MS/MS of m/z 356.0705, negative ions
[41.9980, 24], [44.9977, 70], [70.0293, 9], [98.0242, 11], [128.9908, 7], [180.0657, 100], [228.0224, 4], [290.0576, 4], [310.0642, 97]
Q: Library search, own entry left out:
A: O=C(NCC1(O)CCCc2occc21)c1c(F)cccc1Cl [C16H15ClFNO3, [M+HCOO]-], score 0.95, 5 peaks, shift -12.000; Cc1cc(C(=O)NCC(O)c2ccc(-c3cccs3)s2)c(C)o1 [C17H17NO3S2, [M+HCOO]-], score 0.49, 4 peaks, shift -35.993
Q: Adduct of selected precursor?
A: [M+HCOO]-
Q: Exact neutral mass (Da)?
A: 311.0724
Q: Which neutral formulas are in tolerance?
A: C15H15ClFNO3 (-0.5 ppm), C10H16Cl2FN5O (+2.3 ppm), C14H7F2N7 (-2.6 ppm), C16H10F5N (-3.4 ppm); 31 CHNOPSFCl formulas within 5 ppm
Q: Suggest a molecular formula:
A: C15H15ClFNO3
Q: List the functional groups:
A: amide; alcohol; benzene ring; furan; aryl fluoride; aryl chloride
Q: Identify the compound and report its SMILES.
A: c1ccc(F)c(C(=O)NCC(C)(O)Cc2ccco2)c1Cl
Q: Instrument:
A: Orbitrap ID-X
Q: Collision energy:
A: merged NCE 15/20/60
